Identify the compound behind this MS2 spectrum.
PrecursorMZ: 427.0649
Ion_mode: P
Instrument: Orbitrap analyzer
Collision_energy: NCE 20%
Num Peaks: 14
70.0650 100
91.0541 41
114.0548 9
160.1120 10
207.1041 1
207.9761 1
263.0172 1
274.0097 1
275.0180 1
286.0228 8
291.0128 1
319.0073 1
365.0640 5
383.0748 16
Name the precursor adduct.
[M+H]+
So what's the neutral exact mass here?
426.0579
Precursor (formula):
C21H20BrN2O3+
Assign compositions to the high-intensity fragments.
383.0748 C20H20BrN2O+, 160.1120 C11H14N+, 114.0548 C5H8NO2+, 91.0541 C7H7+, 70.0650 C4H8N+
What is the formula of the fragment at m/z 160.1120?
C11H14N+
Neutral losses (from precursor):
CO2 (carbon dioxide) to 383.0748
Which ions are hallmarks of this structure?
91.0541 = benzyl/tropylium, 70.0650 = pyrrolinium (proline/pyrrolidine immonium)
Formula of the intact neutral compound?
C21H19BrN2O3
In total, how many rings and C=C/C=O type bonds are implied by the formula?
13
Identify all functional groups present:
ketone, carbamate, benzene ring, indole, pyrrolidine, aryl bromide
Structural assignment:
O=C(c1c[nH]c2ccc(Br)cc12)C1CCCN1C(=O)OCc1ccccc1
